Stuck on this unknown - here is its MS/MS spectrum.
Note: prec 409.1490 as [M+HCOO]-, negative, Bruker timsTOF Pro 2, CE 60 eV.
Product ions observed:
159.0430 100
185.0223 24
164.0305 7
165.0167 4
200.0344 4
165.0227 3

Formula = C18H19F3N4O
Smiles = O=C(Cc1ccc(C(F)(F)F)cc1)NC1CCN(c2ncccn2)CC1
Name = N-[1-(pyrimidin-2-yl)piperidin-4-yl]-2-[4-(trifluoromethyl)phenyl]acetamide
